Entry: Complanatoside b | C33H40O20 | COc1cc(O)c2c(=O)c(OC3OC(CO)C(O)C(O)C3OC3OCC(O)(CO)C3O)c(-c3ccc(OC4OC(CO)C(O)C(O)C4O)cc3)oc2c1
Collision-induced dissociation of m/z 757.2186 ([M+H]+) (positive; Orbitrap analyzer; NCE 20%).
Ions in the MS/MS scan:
peak(85.0280, 28) = C4H5O2+; peak(97.0279, 21) = C5H5O2+; peak(115.0386, 56) = C5H7O3+; peak(133.0491, 78) = C5H9O4+; peak(145.0490, 30) = C6H9O4+; peak(301.0708, 690) = C16H13O6+; peak(463.1228, 999) = C22H23O11+
